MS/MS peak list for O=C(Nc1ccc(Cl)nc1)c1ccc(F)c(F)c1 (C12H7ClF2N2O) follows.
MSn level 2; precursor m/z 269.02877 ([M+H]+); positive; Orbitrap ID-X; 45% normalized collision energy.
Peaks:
ProductMz	Intensity	annotation
129.02109	28	C5H6ClN2+
130.00513	78
141.01442	100	C7H3F2O+
155.00035	16	C6H4ClN2O+
233.05217	24	C12H7F2N2O+
269.02890	28	C12H8ClF2N2O+
